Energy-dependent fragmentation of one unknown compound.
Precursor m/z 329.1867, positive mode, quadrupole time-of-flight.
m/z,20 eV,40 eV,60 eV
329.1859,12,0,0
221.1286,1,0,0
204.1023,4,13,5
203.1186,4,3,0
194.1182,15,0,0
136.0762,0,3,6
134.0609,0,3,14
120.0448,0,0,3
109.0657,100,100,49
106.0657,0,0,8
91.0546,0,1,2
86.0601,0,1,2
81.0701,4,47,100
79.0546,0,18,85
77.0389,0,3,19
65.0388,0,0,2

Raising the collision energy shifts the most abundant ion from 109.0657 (C7H9O+) to 81.0701 (C6H9+).
ADDUCT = [M+H]+
FRAGMENTS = 204.1023 C12H14NO2+; 194.1182 C11H16NO2+; 134.0609 C8H8NO+; 109.0657 C7H9O+; 81.0701 C6H9+; 79.0546 C6H7+; 77.0389 C6H5+
FORMULA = C19H24N2O3
SMILES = O=C(NCCCC(=O)N1CCOc2ccccc21)C1C2CCCC21
